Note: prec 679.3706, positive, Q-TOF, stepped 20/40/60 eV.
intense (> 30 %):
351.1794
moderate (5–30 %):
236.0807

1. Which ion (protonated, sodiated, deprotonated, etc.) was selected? [2M+Na]+
2. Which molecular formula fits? C18H24N4O2
3. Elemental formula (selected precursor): C36H48N8NaO4+
4. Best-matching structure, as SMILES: CC(NC(=O)N1CCCC(CO)C1)c1cccc(-n2cccn2)c1
